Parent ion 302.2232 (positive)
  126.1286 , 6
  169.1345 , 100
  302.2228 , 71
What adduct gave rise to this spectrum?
[M+H]+
Molecular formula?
C18H27N3O
Assign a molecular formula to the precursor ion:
C18H28N3O+
2D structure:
CN1CCC(CCNC(=O)NC2Cc3ccccc3C2)CC1
Which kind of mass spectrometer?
Bruker timsTOF Pro 2
CE:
20 eV
Collision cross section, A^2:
175.6
